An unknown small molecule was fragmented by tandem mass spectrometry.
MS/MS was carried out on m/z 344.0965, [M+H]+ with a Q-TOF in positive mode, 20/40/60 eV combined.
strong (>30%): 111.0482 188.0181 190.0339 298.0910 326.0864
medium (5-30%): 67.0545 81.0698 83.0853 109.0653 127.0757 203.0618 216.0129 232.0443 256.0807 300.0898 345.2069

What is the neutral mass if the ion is [M+H]+? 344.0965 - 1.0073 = 343.0892 Da.
Entry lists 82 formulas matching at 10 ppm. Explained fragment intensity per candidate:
C13H12F3N5O3 0.0 ppm, 99%
C15H18FNO5S +0.7 ppm, 99%
C16H11F2N5O2 +3.3 ppm, 99%
C12H16F3NO7 +3.9 ppm, 99%
Coverage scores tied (C15H18FNO5S, C13H12F3N5O3); formula set to C15H18FNO5S (+0.7 ppm, RDBE 7).
Proposed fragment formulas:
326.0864 C15H17FNO4S+, loss of water (H2O)
298.0910 C14H17FNO3S+, loss of formic acid (or H2O + CO) (CH2O2)
256.0807 C12H15FNO2S+, loss of C3H4O3
190.0339 C7H9FNO2S+, loss of C8H10O3
188.0181 C7H7FNO2S+, loss of C8H12O3
Bond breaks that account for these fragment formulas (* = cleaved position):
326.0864 *C(=O)C1(CC(=O)Nc2cc(S(C)(=O)=O)ccc2F)CCCC1
298.0910 *C1(CC(=O)Nc2cc(S(C)(=O)=O)ccc2F)CCCC1
190.0339 *Nc1cc(S(C)(=O)=O)ccc1F
188.0181 *Nc1cc(S(C)(=O)=O)ccc1F
The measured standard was 1-{[(2-fluoro-5-methanesulfonylphenyl)carbamoyl]methyl}cyclopentane-1-carboxylic acid (C15H18FNO5S), SMILES CS(=O)(=O)c1ccc(F)c(NC(=O)CC2(C(=O)O)CCCC2)c1.
